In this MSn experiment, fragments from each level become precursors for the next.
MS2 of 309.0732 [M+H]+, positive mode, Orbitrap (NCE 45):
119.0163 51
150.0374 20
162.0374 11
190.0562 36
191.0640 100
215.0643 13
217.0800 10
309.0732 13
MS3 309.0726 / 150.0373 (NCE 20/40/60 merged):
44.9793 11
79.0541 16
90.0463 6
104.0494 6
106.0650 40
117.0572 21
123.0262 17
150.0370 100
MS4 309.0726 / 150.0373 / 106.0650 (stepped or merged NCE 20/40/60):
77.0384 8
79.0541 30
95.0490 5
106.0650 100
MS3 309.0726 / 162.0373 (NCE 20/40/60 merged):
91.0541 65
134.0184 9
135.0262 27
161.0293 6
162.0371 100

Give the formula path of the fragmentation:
C14H17N2O2S2+, minus C6H9NO2S gives C8H8NS+, minus CS gives C7H8N+
C14H17N2O2S2+, minus C5H9NO2S gives C9H8NS+
FORMULA	C14H16N2O2S2
CLASS	Organonitrogen compounds / Amines
SMILES	CN(c1nc(-c2ccccc2)cs1)C1CCS(=O)(=O)C1
